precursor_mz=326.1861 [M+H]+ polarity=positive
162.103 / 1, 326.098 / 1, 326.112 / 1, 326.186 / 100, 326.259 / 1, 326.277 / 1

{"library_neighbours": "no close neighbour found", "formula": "C19H23N3O2", "instrument": "Orbitrap ID-X", "collision_energy": "15% (normalized)"}
